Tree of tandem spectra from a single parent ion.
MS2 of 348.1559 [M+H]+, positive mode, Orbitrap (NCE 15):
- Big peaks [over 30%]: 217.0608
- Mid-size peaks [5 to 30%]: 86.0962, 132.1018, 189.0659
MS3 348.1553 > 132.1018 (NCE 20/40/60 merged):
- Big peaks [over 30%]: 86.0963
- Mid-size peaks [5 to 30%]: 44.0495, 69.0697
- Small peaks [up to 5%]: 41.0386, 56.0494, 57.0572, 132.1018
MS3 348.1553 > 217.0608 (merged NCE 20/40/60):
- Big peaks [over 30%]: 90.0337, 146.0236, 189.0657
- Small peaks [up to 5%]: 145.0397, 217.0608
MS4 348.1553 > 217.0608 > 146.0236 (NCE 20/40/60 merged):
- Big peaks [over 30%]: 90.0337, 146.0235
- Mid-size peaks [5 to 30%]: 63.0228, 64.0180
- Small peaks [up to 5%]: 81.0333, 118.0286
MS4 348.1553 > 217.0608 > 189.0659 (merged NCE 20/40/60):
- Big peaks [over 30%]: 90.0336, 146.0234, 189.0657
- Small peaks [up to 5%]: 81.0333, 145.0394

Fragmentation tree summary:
C17H22N3O5+ -(C11H8N2O3)-> C6H14NO2+
C17H22N3O5+ -(C6H13NO2)-> C11H9N2O3+ -(C3H5NO)-> C8H4NO2+
C17H22N3O5+ -(C6H13NO2)-> C11H9N2O3+ -(CO)-> C10H9N2O2+
1. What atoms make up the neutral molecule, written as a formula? C17H21N3O5
2. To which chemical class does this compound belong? Carboxylic acids and derivatives
3. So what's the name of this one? EiM07-17663
4. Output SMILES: CCC(C)C(NC(=O)C(C)n1c(=O)[nH]c2ccccc2c1=O)C(=O)O
